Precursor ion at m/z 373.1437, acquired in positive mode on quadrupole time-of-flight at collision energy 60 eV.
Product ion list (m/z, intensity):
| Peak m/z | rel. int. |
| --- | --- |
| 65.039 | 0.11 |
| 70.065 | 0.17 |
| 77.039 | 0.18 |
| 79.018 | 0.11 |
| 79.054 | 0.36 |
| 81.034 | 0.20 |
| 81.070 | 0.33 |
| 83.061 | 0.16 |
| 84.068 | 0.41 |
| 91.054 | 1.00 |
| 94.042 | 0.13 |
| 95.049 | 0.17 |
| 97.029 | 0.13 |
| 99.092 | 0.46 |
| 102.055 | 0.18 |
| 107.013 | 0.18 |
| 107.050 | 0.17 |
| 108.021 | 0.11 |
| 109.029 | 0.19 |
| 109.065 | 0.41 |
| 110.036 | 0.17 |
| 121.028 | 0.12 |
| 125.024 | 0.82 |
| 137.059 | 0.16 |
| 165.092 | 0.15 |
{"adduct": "[M+H]+", "formula": "C16H24N2O6S", "smiles": "C1CN(CC(=O)O)CCN1S(=O)(=O)c1ccc(OCC)c(OCC)c1", "name": "2-[4-(3,4-diethoxybenzenesulfonyl)piperazin-1-yl]acetic acid"}
